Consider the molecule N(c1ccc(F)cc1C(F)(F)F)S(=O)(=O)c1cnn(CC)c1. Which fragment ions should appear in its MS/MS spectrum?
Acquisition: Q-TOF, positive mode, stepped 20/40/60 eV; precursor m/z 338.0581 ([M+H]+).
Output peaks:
strong (>30%): 96.0688 [C5H8N2+] 338.0584 [C12H12F4N3O2S+]
medium (5-30%): 81.0457 132.0186 159.0269 178.0281 179.0361 318.0520 [C12H11F3N3O2S+]
weak (<5%): 68.0379 [C3H4N2+] 95.0607 [C5H7N2+] 206.0532
